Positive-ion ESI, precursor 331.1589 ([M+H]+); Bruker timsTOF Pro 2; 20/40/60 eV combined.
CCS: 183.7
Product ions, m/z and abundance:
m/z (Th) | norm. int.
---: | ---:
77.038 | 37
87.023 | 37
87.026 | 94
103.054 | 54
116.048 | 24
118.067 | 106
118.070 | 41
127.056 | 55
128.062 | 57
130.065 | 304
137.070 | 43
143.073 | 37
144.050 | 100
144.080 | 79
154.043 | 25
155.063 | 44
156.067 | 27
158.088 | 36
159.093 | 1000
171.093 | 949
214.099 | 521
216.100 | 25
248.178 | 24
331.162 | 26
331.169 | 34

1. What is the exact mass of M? 330.1514
2. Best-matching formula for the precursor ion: C17H23N4OS+
3. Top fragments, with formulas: 171.093 C11H11N2+; 159.093 C10H11N2+; 144.050 C6H10NOS+
4. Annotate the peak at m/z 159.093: C10H11N2+
5. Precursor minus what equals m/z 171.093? C6H12N2OS
6. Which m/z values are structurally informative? 77.038 = phenyl
7. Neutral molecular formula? C17H22N4OS
8. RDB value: 9
9. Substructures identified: urea, thioether, benzene ring, pyrazole
10. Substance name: 3-methyl-1-[(1-methyl-3-phenyl-1H-pyrazol-4-yl)methyl]-3-(thiolan-3-yl)urea
11. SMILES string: CN(C(=O)NCc1cn(C)nc1-c1ccccc1)C1CCSC1
